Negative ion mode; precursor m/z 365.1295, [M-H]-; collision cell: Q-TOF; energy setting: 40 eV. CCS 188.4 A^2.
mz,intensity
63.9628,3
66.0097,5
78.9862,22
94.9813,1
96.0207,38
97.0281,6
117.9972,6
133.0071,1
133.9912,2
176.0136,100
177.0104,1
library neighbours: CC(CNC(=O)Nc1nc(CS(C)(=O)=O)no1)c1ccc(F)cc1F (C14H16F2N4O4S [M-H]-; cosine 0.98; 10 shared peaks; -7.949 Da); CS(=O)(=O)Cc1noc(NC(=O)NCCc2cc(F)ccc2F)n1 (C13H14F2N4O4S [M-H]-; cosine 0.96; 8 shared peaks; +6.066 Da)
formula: C16H22N4O4S
fragments: 176.0136 C4H6N3O3S-, 96.0207 C3H2N3O-, 78.9862 CH3O2S-, 66.0097 C2N3-, 63.9628 O2S-
smiles: Cc1cc(C)c(CCNC(=O)Nc2nc(CS(C)(=O)=O)no2)c(C)c1
